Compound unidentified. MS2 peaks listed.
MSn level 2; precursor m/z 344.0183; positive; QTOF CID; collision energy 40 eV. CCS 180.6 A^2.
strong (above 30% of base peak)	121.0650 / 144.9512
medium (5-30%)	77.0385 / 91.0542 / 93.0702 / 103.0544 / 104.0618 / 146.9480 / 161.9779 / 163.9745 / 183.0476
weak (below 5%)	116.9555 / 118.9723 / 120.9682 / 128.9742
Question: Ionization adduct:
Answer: [M+H]+
Question: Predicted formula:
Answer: C14H14ClNO3S2
Question: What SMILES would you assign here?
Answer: c1(C(C)NC(=O)c2sccc2Cl)ccc(S(C)(=O)=O)cc1
